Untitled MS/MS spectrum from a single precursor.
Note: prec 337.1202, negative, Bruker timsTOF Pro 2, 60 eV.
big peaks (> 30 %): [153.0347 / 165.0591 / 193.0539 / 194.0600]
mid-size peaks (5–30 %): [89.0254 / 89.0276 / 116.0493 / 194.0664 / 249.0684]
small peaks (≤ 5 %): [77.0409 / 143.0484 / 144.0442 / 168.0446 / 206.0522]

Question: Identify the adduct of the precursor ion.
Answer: [M-H]-
Question: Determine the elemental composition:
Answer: C19H18N2O4
Question: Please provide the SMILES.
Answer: O=C(NCC1COCCO1)c1ccc2noc(-c3ccccc3)c2c1
